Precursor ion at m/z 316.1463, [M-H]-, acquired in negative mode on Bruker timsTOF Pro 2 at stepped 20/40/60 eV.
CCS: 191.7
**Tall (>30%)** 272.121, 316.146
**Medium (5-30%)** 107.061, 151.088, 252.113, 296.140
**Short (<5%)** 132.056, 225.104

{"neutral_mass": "317.1540", "candidate_formulas": "C17H20FN3O2 (-1.2 ppm), C14H21F2N3O3 (-4.8 ppm), C14H24ClN3O3 (+9.3 ppm); 29 CHNOPSFCl formulas within 10 ppm", "formula": "C17H20FN3O2", "precursor_ion": "C17H19FN3O2-", "groups": "amide, benzene ring, pyrazole, aryl fluoride", "smiles": "C1(C)Cc2c(C(=O)NCc3cc(C)ccc3F)n[nH]c2C(C)O1"}
